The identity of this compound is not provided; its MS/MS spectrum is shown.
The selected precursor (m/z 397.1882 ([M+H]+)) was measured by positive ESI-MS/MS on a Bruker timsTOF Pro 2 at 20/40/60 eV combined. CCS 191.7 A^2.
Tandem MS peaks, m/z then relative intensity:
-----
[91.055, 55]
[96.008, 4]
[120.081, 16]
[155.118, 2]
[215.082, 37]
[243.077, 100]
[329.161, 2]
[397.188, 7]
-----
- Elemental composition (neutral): C21H24N4O4
- Which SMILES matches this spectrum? O=C(Cn1c(=O)ccn(Cc2ccccc2)c1=O)N1CCN(C(=O)C2CC2)CC1
- Chemical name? 1-benzyl-3-[2-(4-cyclopropanecarbonylpiperazin-1-yl)-2-oxoethyl]-1,2,3,4-tetrahydropyrimidine-2,4-dione
